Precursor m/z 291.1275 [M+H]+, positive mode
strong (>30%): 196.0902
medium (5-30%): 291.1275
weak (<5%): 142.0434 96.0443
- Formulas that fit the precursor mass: C8H17F3N4O4 (+0.1 ppm), C14H18N4OS (+0.3 ppm), C12H20FN2O3P (+2.3 ppm); 15 CHNOPSFCl formulas within 5 ppm
- Based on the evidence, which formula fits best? C14H18N4OS
- What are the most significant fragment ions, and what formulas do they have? 196.0902 C9H14N3S+, 142.0434 C5H8N3S+
- Molecular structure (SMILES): CCc1nsc(N2CCC(Oc3ccccn3)CC2)n1
- Instrument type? Orbitrap ID-X
- CE: 15% (normalized)
